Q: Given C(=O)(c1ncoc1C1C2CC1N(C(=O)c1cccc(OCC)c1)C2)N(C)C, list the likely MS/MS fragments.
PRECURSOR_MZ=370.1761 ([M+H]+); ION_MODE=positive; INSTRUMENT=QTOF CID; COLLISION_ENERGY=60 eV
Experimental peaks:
mz,intensity,formula
77.039,52,C6H5+
91.055,41,C7H7+
92.026,7,
92.050,6,C6H6N+
93.034,38,C6H5O+
93.070,5,C7H9+
103.055,8,C8H7+
106.029,8,C6H4NO+
121.030,36,C7H5O2+
121.066,100,C8H9O+
134.024,21,C7H4NO2+
149.061,81,C9H9O2+
